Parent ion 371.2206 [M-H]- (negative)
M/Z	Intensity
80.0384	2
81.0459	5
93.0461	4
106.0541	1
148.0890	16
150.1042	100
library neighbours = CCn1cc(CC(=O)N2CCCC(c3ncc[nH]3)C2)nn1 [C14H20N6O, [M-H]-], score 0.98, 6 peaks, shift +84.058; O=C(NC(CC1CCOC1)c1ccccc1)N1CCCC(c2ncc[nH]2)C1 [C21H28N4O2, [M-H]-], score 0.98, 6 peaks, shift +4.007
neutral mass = 372.2274
formula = C19H28N6O2
precursor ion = C19H27N6O2-
fragments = 150.1042 C8H12N3-, 148.0890 C8H10N3-, 93.0461 C5H5N2-, 81.0459 C4H5N2-
groups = urea, piperidine, imidazole
smiles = CC(NC(=O)N1CCCC(c2ncc[nH]2)C1)c1nc(C2CCCCC2)no1
name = N-[1-(3-cyclohexyl-1,2,4-oxadiazol-5-yl)ethyl]-3-(1H-imidazol-2-yl)piperidine-1-carboxamide
instrument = Bruker timsTOF Pro 2
collision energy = 60 eV
ccs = 199.8
